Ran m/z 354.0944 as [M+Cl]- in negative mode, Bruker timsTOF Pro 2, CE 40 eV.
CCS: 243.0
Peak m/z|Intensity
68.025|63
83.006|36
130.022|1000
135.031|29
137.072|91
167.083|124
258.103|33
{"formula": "C12H16F3N5O2", "rdbe": "6", "groups": "amide; lactam; trifluoromethyl", "smiles": "FC(F)(F)C(CNC(=O)CC1CCC(=O)N1C)n1cncn1"}
